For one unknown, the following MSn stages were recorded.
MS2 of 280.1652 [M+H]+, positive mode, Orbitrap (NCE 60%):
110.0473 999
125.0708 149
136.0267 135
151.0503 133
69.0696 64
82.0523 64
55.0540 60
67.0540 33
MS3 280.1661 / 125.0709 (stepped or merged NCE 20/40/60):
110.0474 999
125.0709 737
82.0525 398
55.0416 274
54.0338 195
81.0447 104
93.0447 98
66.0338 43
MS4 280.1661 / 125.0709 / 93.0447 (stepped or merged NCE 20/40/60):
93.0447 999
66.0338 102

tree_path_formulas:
C14H22N3O3+, minus C8H13NO2 gives C6H9N2O+, minus CH4O gives C5H5N2+
1. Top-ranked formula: C14H21N3O3
2. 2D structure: CCC1(NC(=O)Nc2cccnc2OC)CCOCC1
